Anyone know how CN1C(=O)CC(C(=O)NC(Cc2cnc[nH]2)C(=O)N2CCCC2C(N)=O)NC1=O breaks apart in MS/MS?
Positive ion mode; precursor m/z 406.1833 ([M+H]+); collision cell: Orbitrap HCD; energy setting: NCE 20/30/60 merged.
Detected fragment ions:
[70.0650,48.4] (C4H8N+)
[83.0603,6.3] (C4H7N2+)
[110.0712,100.0] (C5H8N3+)
[115.0865,54.9] (C5H11N2O+)
[190.0613,6.4] (C9H8N3O2+)
[264.1094,48.8] (C11H14N5O3+)
[292.1045,34.9] (C12H14N5O4+)
[406.1836,12.0] (C17H24N7O5+)
